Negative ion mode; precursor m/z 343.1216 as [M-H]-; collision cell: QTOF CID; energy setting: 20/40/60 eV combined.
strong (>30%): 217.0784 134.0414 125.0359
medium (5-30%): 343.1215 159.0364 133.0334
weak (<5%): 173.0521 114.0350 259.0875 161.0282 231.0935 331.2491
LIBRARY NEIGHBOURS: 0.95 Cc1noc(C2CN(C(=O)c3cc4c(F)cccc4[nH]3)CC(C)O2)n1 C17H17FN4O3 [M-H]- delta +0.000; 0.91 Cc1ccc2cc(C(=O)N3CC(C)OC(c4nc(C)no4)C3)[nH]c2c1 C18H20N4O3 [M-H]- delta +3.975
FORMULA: C17H17FN4O3
FRAGMENTS: 217.0784 C12H10FN2O-, 159.0364 C9H4FN2-, 134.0414 C8H5FN-, 133.0334 C8H4FN-, 125.0359 C5H5N2O2-
SMILES: Cc1noc(C2CN(C(=O)c3cc4cc(F)ccc4[nH]3)CC(C)O2)n1
NAME: 5-fluoro-2-[(2R,6R)-2-methyl-6-(3-methyl-1,2,4-oxadiazol-5-yl)morpholine-4-carbonyl]-1H-indole
